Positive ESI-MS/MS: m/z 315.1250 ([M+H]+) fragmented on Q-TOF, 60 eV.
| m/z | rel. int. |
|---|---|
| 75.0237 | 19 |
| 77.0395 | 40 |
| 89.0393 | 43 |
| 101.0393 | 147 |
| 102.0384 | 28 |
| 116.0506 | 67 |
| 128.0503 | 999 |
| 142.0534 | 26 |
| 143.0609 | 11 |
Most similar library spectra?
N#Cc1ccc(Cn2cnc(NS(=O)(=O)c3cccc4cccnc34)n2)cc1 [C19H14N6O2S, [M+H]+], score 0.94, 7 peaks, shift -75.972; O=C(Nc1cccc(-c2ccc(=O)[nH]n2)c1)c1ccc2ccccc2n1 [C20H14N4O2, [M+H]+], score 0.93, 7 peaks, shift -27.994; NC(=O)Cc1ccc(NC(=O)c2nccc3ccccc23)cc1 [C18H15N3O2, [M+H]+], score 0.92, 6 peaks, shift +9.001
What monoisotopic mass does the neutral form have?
314.1168
Formulas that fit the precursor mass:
C16H15FN4O2 (-0.6 ppm), C13H19ClF4N2 (+1.4 ppm), C19H14N4O (+3.1 ppm), C15H19FO6 (+3.7 ppm), C10H17F3N4O4 (-7.9 ppm); 45 CHNOPSFCl formulas within 10 ppm
Which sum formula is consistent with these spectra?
C19H14N4O
Proposed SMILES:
O=C(Nc1cccc(-c2ccn[nH]2)c1)c1ccc2ccccc2n1
